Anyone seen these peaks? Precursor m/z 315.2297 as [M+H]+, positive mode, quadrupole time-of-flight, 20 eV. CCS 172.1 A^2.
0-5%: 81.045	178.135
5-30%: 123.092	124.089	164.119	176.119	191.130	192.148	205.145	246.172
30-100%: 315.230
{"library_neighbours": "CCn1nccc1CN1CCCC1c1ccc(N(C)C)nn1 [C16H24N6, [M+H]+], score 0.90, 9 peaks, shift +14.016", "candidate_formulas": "C17H26N6 (+1.7 ppm), C16H31ClN4 (-4.1 ppm), C11H28F2N6O2 (-5.6 ppm), C21H30O2 (-6.9 ppm); 9 CHNOPSFCl formulas within 10 ppm", "formula": "C17H26N6", "precursor_ion": "C17H27N6+", "smiles": "CC(C)n1nccc1CN1CCCC1c1ccc(N(C)C)nn1"}
